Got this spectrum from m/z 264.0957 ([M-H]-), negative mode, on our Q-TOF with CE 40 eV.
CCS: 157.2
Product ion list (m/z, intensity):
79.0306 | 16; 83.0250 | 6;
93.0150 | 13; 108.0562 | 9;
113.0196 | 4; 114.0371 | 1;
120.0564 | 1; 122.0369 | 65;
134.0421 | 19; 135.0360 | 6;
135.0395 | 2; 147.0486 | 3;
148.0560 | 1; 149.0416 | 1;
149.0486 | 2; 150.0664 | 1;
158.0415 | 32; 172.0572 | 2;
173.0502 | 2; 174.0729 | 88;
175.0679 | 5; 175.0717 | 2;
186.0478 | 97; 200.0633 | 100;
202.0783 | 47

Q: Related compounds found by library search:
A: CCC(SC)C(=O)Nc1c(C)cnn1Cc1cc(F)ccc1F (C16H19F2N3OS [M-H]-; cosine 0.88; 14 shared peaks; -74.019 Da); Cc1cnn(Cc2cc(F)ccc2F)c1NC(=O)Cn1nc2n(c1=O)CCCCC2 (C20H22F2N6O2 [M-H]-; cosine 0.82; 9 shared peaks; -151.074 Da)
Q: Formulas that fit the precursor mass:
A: C13H13F2N3O (+1.2 ppm), C16H12FN3 (+5.5 ppm), C6H10F3N9 (+7.0 ppm); 16 CHNOPSFCl formulas within 10 ppm
Q: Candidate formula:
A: C13H13F2N3O
Q: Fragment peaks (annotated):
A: 202.0783 C11H9FN3-, 200.0633 C11H7FN3-, 186.0478 C10H5FN3-, 174.0729 C11H9FN-, 122.0369 C5H4N3O-, 108.0562 C5H6N3-, 93.0150 C6H2F-, 79.0306 C4H3N2-
Q: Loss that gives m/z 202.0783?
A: C2H3FO
Q: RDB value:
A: 8
Q: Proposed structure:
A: CC(=O)Nc1c(C)cnn1Cc1cc(F)ccc1F
